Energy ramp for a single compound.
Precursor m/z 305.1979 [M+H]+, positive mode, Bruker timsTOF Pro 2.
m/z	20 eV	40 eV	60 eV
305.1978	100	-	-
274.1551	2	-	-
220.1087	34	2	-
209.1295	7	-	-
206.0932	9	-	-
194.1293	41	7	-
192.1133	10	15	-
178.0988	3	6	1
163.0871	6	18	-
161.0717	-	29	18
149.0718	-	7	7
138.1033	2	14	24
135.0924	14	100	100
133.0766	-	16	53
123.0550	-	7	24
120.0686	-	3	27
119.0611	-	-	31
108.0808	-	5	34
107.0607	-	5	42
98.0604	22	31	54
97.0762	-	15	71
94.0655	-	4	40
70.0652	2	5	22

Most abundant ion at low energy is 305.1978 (C16H25N4O2+); at high energy it is 135.0924 (C8H11N2+).
FORMULA	C16H24N4O2
SMILES	CC(C)=CCNC(=O)C1CC(=O)N(C)C1c1cnn(C)c1C
